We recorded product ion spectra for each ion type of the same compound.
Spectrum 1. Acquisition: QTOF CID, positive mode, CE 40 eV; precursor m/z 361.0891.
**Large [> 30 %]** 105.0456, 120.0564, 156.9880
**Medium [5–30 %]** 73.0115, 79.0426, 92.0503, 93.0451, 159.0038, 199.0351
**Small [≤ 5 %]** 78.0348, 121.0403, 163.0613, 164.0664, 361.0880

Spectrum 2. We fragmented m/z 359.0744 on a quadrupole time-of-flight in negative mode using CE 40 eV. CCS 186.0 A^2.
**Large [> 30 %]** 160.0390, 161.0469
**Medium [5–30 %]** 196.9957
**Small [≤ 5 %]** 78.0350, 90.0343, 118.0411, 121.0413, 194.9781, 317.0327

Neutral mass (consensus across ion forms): 360.0818 from 361.0891 as [M+H]+, 360.0817 from 359.0744 as [M-H]-
Formula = C17H17ClN4OS
Fragments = from the [M+H]+ precursor, 199.0351 C10H12ClS+; 159.0038 C7H8ClS+; 156.9880 C7H6ClS+; 120.0564 C6H6N3+; 79.0426 C5H5N+
Smiles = CC(C)Sc1cccc(Cl)c1CNc1nnc(-c2ccncc2)o1
